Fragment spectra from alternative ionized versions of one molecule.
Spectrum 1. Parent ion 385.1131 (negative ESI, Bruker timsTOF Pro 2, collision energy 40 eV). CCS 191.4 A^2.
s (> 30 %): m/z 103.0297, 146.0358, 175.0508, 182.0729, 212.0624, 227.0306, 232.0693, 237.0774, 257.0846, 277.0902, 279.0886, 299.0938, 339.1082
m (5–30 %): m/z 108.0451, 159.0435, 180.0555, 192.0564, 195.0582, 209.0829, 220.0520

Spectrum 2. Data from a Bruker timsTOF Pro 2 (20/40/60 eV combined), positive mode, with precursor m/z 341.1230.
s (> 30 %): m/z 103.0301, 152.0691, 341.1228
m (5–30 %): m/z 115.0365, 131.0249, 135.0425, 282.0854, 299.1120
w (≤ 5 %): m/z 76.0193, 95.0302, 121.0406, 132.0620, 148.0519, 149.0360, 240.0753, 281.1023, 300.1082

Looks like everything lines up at 340.1149 from 385.1131 as [M+HCOO]-; 340.1157 from 341.1230 as [M+H]+ neutral.
Q: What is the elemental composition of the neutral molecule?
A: C15H15F3N4O2
Q: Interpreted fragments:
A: from the [M+HCOO]- precursor, 299.0938 C15H12FN4O2-; 279.0886 C15H11N4O2-; 237.0774 C13H9N4O-; 232.0693 C12H8F2N3-; 103.0297 C6H3N2-
Q: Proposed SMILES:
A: CC(=O)NC1CCC(C(F)(F)F)N(C(=O)c2ccc(C#N)cn2)C1
